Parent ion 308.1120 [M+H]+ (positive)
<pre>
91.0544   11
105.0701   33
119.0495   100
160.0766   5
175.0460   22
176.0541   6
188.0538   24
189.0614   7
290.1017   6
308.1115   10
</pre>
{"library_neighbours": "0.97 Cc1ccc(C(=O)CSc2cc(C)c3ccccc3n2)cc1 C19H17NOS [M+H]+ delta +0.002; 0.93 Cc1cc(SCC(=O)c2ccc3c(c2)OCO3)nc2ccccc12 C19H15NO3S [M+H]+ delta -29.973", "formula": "C15H17NO6", "fragments": "290.1017 C15H16NO5+, 91.0544 C7H7+", "smiles": "CCOC(=O)c1cc(-c2c(OC)cc(OC)cc2OC)no1", "instrument": "Orbitrap ID-X", "collision_energy": "45% (normalized)"}
